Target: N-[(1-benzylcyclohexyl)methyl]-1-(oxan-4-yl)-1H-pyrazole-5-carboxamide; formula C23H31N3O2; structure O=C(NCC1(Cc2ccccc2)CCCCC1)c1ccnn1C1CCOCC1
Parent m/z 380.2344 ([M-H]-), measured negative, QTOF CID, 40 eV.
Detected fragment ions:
picco 380.2351 int. 40; picco 312.1732 int. 20; picco 296.1777 int. 644; picco 151.0871 int. 50; picco 124.0772 int. 667; picco 67.0311 int. 1000
CCS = 198.4
